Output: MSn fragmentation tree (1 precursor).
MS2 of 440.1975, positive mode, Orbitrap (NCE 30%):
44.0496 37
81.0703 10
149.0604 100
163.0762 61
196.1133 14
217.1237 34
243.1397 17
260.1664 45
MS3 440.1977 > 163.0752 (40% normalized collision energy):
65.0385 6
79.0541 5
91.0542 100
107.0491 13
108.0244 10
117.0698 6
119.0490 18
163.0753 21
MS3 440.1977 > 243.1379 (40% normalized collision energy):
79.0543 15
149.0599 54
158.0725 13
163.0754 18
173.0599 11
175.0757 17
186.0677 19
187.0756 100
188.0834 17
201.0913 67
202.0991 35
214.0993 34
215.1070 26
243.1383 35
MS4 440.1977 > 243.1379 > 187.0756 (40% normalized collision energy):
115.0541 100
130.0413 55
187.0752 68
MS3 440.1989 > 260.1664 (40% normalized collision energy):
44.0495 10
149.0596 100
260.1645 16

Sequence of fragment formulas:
C24H27FN3O4+ -(C14H16FN3O2)-> C10H11O2+
C24H27FN3O4+ -(C8H8FN3O2)-> C16H19O2+ -(C4H8)-> C12H11O2+
Adduct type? [M+H]+. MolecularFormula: C24H26FN3O4. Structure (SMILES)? c1(C(N)=O)cc(NC(=O)N2CC3(CCCC3)c3cc4c(cc3C2C)OCCO4)ccc1F.
